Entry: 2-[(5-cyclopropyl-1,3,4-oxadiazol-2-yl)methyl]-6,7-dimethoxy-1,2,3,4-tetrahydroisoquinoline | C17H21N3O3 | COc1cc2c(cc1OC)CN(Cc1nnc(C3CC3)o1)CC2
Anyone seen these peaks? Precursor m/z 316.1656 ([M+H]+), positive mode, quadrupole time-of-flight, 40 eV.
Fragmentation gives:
strong (>30%): 206.1180 [C12H16NO2+]
medium (5-30%): 175.0994 [C11H13NO+] 165.0912 [C10H13O2+] 174.0918 [C11H12NO+] 178.0989 [C9H12N3O+] 177.0918 [C11H13O2+] 164.0836 [C8H10N3O+] 179.1069 [C11H15O2+] 191.0944 [C11H13NO2+] 190.0864 [C11H12NO2+]
weak (<5%): 146.0729 [C8H8N3+] 204.1017 [C12H14NO2+] 160.0760 [C10H10NO+] 176.0706 [C10H10NO2+] 163.0752 [C10H11O2+] 149.0601 [C9H9O2+]
